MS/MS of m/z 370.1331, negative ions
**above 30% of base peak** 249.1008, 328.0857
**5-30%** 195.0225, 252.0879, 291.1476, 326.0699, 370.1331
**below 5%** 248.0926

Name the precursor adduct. [M-H]-
Candidate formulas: C11H24ClFN7O2P (+0.6 ppm), C10H19F6N5O3 (+3.1 ppm), C18H21N5O2S (-3.3 ppm), C12H20F3N5O5 (-3.4 ppm); 38 CHNOPSFCl formulas within 5 ppm
What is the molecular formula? C18H21N5O2S
What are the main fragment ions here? 328.0857 C15H14N5O2S-; 291.1476 C17H17N5-; 249.1008 C14H11N5-; 248.0926 C14H10N5-
Neutral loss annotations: C3H6 (propene) to 328.0857
State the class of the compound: Benzenesulfonyl compounds
What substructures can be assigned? sulfone, aniline nitrogen, benzene ring, imidazole, pyrimidine
Putative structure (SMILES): Cc1ncc(-c2ccnc(Nc3ccc(S(C)(=O)=O)cc3)n2)n1C(C)C
Instrument: Orbitrap ID-X
CE: 45% (normalized)
